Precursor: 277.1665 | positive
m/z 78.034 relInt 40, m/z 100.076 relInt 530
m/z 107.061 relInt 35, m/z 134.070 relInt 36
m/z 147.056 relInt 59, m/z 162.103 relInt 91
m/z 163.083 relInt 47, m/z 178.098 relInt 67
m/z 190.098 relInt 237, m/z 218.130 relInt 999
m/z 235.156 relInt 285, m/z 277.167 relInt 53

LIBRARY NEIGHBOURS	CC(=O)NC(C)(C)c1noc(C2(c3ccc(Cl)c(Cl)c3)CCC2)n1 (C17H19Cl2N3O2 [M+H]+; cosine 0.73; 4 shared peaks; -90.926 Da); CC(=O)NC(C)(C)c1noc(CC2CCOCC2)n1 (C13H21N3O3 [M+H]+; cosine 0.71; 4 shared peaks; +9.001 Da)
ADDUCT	[M+H]+
FORMULA	C14H20N4O2
SMILES	CCc1nn(CCCNC(C)=O)c(=O)c(C#N)c1CC
NAME	N-[3-(5-cyano-3,4-diethyl-6-oxo-1,6-dihydropyridazin-1-yl)propyl]acetamide
INSTRUMENT	Bruker timsTOF Pro 2
COLLISION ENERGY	stepped 20/40/60 eV
CCS	169.1
